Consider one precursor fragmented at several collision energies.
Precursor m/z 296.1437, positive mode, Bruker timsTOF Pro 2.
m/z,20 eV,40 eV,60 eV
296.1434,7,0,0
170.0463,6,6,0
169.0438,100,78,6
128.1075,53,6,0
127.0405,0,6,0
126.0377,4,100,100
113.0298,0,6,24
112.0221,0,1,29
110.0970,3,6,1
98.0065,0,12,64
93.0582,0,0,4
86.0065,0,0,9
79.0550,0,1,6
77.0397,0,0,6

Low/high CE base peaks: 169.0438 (C7H9N2OS+) / 126.0377 (C6H8NS+).
- Which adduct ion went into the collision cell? [M+H]+
- Which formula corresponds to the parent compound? C14H21N3O2S
- Canonical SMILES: CC(CNC(=O)N1CCC2(CCO2)CC1)c1nccs1
